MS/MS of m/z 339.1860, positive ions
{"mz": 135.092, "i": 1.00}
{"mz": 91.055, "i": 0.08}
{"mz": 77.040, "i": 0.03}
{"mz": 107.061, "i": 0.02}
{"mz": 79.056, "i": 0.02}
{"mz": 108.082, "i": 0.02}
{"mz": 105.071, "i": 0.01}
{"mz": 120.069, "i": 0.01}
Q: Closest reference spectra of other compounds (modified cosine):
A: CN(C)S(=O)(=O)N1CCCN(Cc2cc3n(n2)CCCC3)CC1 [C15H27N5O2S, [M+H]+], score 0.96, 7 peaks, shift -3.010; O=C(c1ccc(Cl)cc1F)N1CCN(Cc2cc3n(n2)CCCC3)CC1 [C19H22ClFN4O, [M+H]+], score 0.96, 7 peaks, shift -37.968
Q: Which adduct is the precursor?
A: [M+H]+
Q: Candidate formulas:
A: C16H32ClO3P (+2.9 ppm), C13H25ClF2N6 (-3.0 ppm), C16H26N4O2S (+3.2 ppm), C15H30O6S (+7.1 ppm); 34 CHNOPSFCl formulas within 10 ppm
Q: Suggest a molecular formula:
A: C16H26N4O2S
Q: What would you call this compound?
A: 1-(cyclopropanesulfonyl)-4-({4H,5H,6H,7H-pyrazolo[1,5-a]pyridin-2-yl}methyl)-1,4-diazepane
Q: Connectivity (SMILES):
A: c12cc(CN3CCCN(S(=O)(=O)C4CC4)CC3)nn1CCCC2
Q: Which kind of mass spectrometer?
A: Bruker timsTOF Pro 2
Q: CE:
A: 60 eV
Q: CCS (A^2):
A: 176.9
